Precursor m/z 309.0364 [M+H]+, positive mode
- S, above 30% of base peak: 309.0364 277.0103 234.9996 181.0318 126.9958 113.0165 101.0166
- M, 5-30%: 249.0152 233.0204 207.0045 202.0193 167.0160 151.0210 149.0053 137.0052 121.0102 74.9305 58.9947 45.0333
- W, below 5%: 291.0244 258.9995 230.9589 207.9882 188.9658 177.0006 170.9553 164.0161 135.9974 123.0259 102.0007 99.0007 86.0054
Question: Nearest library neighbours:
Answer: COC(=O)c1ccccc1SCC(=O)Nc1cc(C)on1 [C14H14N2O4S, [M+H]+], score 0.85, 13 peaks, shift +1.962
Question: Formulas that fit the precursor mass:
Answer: C11H6F2N6OS (-0.2 ppm), C13H12N2O3S2 (+0.6 ppm), C18H6F2O3 (+2.0 ppm), C13H10ClFN4S (-2.4 ppm), C16H8F4S (+2.7 ppm); 45 CHNOPSFCl formulas within 5 ppm
Question: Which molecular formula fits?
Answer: C13H12N2O3S2
Question: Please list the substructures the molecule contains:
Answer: ester; amide; methoxy; thioether; benzene ring; thiazole
Question: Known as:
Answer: methyl 2-{[2-oxo-2-(1,3-thiazol-2-ylamino)ethyl]sulfanyl}benzoate
Question: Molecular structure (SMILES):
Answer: COC(=O)c1ccccc1SCC(=O)Nc1nccs1
Question: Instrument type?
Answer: Orbitrap ID-X
Question: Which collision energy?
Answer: stepped or merged NCE 20/30/60
